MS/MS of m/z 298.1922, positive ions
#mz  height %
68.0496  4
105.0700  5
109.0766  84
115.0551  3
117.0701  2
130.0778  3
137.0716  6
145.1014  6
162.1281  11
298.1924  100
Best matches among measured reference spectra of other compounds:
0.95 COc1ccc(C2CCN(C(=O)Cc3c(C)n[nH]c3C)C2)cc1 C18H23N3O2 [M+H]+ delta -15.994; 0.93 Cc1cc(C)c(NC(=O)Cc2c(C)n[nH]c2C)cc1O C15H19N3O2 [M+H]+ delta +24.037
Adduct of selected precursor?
[M+H]+
Candidate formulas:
C18H23N3O (+2.7 ppm), C10H27N5O3S (+4.9 ppm), C13H29FNO3P (-6.7 ppm); 14 CHNOPSFCl formulas within 10 ppm
What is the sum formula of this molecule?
C18H23N3O
Parent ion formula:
C18H24N3O+
Annotated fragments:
162.1281 C11H16N+; 137.0716 C7H9N2O+; 109.0766 C6H9N2+
Present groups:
amide, benzene ring, pyrrolidine, pyrazole
Identify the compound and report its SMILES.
Cc1ccccc1C1CCN(C(=O)Cc2c(C)n[nH]c2C)C1
Instrument:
Bruker timsTOF Pro 2
Energy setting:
stepped 20/40/60 eV
Collision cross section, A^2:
182.8
